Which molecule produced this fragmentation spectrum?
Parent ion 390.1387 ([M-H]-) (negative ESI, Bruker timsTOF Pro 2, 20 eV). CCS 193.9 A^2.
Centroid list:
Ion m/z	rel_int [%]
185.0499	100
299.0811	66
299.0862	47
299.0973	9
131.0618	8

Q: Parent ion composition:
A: C21H20N5OS-
Q: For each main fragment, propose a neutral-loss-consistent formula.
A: 299.0973 C15H15N4OS-, 185.0499 C6H9N4OS-
Q: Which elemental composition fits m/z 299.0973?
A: C15H15N4OS-
Q: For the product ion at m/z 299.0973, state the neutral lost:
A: C6H5N
Q: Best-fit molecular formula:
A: C21H21N5OS
Q: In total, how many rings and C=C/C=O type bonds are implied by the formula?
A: 14
Q: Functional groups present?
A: aniline nitrogen; nitrile; thioether; benzene ring; morpholine
Q: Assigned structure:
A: c1ccccc1Cn1c(SCc2ccc(C#N)cc2)nnc1N1CCOCC1
